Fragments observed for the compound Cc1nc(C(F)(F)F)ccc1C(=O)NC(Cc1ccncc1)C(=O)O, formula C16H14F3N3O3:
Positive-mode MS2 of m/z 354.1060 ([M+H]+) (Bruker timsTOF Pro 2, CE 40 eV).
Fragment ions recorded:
150.056 100
104.050 16
106.066 4
CCS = 187.1
